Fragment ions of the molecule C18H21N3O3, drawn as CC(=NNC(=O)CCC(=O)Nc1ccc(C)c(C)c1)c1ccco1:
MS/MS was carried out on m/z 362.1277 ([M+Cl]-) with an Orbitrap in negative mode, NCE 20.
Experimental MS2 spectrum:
123.0562,21 = C6H7N2O-|202.0874,100 = C12H12NO2-|326.1523,33 = C18H20N3O3-
